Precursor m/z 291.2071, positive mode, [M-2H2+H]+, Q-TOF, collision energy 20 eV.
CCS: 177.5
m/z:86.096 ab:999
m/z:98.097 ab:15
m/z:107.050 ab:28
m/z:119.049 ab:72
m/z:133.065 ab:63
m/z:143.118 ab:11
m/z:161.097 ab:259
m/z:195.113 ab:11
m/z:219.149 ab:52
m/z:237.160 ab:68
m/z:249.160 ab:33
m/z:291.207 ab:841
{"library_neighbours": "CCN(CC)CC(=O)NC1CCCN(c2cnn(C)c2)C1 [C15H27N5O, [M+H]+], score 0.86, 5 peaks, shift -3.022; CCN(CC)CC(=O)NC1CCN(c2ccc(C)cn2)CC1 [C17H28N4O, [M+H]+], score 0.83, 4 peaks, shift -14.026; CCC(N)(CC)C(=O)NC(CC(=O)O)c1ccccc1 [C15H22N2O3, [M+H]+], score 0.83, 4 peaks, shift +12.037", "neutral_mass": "294.2307", "candidate_formulas": "C10H30N8S (-1.0 ppm), C17H30N2O2 (+1.3 ppm), C12H31ClN6 (+4.3 ppm); 6 CHNOPSFCl formulas within 10 ppm", "formula": "C17H30N2O2", "fragments": "237.160 C13H21N2O2+, 161.097 C11H13O+, 133.065 C9H9O+, 119.049 C8H7O+, 86.096 C5H12N+", "smiles": "O=C(NC1CCCC(CO)C1)C1CN(C2CCCCC2)C1", "name": "1-cyclohexyl-N-[3-(hydroxymethyl)cyclohexyl]azetidine-3-carboxamide"}
